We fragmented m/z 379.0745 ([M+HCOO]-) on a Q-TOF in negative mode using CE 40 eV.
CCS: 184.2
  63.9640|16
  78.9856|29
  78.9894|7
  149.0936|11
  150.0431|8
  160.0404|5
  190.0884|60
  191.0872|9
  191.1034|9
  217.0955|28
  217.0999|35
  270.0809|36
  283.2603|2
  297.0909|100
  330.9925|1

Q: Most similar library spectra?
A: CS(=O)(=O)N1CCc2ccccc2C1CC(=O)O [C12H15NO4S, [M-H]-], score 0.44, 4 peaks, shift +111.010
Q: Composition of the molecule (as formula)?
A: C13H19ClN2O4S
Q: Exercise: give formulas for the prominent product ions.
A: 297.0909 C13H17N2O4S-, 270.0809 C12H16NO4S-, 190.0884 C11H12NO2-, 160.0404 C9H6NO2-, 150.0431 C7H6N2O2-, 78.9856 CH3O2S-, 63.9640 O2S-
Q: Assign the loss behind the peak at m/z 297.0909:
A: CH3ClO2
Q: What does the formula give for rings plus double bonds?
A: 5
Q: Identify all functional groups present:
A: amide; sulfone; aryl chloride
Q: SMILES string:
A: Cc1noc(Cl)c1CC(=O)NC1CCCC(S(C)(=O)=O)C1
